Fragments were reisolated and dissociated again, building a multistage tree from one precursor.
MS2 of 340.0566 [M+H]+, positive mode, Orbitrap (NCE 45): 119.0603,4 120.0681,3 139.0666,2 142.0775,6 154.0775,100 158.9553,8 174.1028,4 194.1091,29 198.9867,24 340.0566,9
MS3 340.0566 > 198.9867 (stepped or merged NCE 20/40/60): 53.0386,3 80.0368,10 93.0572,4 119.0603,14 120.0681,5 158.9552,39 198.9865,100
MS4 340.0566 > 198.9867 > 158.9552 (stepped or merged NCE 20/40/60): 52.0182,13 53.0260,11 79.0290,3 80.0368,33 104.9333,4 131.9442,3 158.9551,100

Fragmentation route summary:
C13H16BrFN5+ -(C6H8FN3)-> C7H8BrN2+ -(C3H4)-> C4H4BrN2+
1. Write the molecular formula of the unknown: C13H15BrFN5
2. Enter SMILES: CCc1ncnc(N2CC(Cn3cc(Br)cn3)C2)c1F
